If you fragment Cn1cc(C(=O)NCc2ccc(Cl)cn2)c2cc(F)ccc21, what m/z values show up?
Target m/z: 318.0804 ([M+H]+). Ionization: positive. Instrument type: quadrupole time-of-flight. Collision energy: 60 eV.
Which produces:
MAJOR: 101.039 148.056 176.051
MODERATE: 75.023 121.045 128.050 146.041
CCS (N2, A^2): 172.8
